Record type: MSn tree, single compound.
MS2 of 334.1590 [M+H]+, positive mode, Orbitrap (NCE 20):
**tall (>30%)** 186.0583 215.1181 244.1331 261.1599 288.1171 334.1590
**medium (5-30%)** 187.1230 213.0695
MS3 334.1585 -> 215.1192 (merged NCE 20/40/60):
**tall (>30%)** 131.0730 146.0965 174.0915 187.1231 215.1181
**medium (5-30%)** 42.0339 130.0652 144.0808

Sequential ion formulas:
C17H24N3O2S+ -(C4H9NOS)-> C13H15N2O+
1. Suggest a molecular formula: C17H23N3O2S
2. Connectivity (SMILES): CCOC(=O)C1=C(C)NC(SC)=NC1c1ccc(N(C)C)cc1
